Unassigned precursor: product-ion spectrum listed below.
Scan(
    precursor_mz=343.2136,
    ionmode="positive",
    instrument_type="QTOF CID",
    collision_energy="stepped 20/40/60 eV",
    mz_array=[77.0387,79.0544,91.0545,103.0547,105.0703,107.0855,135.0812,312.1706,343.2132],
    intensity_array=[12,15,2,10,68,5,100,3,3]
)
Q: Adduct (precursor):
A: [M+H]+
Q: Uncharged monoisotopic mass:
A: 342.2056
Q: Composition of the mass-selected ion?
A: C19H27N4O2+
Q: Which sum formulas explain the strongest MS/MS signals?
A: 135.0812 C9H11O+; 105.0703 C8H9+; 103.0547 C8H7+; 79.0544 C6H7+; 77.0387 C6H5+
Q: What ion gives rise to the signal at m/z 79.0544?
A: C6H7+
Q: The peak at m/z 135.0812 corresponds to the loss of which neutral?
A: C10H16N4O
Q: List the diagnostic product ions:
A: 77.0387 = phenyl
Q: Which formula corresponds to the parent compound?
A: C19H26N4O2
Q: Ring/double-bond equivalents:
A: 9
Q: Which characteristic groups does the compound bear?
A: lactam; methoxy; secondary amine; benzene ring; pyrazole
Q: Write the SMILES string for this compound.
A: COc1ccc(C)cc1CNC1CCC(=O)N(C)C1c1ccnn1C
